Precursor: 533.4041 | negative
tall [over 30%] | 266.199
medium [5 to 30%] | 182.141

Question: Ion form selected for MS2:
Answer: [2M-H]-
Question: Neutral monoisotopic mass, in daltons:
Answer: 267.2059
Question: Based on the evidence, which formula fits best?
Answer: C13H25N5O
Question: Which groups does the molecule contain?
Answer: amide
Question: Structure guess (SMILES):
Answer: CC(C)CC(=O)N(CCc1nn[nH]n1)CC(C)(C)C
Question: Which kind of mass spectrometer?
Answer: Bruker timsTOF Pro 2
Question: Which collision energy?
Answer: stepped 20/40/60 eV
Question: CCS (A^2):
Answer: 252.4
